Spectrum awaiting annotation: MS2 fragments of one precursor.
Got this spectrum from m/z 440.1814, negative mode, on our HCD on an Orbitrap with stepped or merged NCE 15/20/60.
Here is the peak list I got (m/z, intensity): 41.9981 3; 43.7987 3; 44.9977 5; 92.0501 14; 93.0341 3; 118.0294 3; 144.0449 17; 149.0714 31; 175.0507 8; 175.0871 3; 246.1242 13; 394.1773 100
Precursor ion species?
[M+HCOO]-
NEUTRAL_LOSSES:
CH2O2 (formic acid from the adduct) to 394.1773
Elemental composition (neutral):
C22H25N3O4
Predicted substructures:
amide, benzene ring, pyrrolidine
Proposed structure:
CCOc1ccccc1C(=O)N1CCCC1C(=O)Nc1cccc(C(=O)NC)c1
